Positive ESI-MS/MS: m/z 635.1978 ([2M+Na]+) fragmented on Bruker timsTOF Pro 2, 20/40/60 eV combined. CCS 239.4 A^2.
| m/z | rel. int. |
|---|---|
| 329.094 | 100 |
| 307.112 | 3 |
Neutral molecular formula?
C15H18N2O3S
